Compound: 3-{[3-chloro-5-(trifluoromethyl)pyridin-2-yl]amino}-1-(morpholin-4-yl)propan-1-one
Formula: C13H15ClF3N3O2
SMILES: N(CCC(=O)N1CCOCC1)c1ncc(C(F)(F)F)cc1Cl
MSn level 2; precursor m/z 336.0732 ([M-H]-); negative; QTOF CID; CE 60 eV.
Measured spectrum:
[112.000, 98]
[112.004, 14]
[159.017, 100] = C6H2F3N2-
[194.993, 73] = C6H3ClF3N2-
Collision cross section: 168.4
